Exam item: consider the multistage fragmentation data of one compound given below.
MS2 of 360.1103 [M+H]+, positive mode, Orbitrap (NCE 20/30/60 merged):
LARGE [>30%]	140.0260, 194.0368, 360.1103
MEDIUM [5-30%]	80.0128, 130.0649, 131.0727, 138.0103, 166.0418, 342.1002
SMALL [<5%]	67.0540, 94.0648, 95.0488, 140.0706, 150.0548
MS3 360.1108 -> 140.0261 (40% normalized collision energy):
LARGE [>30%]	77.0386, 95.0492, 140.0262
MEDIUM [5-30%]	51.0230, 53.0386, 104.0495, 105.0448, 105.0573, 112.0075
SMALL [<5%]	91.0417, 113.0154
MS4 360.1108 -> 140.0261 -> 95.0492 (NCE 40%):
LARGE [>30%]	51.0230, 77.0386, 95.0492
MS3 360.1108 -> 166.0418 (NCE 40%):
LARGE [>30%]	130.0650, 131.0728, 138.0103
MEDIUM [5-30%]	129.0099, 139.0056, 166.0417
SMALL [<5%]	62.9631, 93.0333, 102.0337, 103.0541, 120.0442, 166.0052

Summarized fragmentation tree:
C18H19ClN3O3+ -(C11H12N2O3)-> C7H7ClN+
C18H19ClN3O3+ -(C9H10N2O3)-> C9H9ClN+
{"formula": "C18H18ClN3O3", "smiles": "O=C(NC1CCN(c2ccccc2Cl)C1=O)c1onc2c1CCCC2"}
